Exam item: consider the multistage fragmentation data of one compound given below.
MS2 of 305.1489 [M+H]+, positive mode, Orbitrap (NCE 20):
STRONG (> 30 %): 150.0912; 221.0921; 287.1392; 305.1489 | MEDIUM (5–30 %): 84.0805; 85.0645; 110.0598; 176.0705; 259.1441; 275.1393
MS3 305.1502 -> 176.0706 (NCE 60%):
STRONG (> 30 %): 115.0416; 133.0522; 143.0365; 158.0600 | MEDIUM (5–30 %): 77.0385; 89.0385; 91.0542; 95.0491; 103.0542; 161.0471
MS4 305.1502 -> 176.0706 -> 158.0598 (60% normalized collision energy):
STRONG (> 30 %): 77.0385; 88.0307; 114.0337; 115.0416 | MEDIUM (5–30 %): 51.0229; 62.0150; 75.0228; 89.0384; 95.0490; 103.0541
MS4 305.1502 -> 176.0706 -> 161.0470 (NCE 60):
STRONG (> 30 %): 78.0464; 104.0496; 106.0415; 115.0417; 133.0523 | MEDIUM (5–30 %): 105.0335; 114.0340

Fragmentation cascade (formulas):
C16H21N2O4+ -(C6H11NO2)-> C10H10NO2+ -(H2O)-> C10H8NO+
C16H21N2O4+ -(C6H11NO2)-> C10H10NO2+ -(CH3)-> C9H7NO2+
What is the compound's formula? C16H20N2O4
Structure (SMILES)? COc1cccc(CC2NC(=O)N(C3CCOC3C)C2=O)c1
